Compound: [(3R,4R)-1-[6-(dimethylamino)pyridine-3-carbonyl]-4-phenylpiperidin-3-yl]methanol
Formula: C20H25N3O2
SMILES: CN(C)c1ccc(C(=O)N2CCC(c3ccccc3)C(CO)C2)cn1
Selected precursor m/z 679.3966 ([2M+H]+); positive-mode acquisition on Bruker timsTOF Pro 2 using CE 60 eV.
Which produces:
(79.054, 2) "C6H7+"
(86.060, 3) "C4H8NO+"
(149.072, 58) "C8H9N2O+"
(164.069, 4)
(340.203, 100) "C20H26N3O2+"
